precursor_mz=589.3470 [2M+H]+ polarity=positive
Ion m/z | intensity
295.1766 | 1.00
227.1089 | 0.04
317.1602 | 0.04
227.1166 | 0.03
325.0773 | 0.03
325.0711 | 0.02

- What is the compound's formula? C14H22N4O3
- Which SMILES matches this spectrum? O=C(COC1CCCC1)N1CCCC(c2nc(=O)[nH][nH]2)C1
- Which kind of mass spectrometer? Bruker timsTOF Pro 2
- Collision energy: 20 eV
- CCS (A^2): 233.5
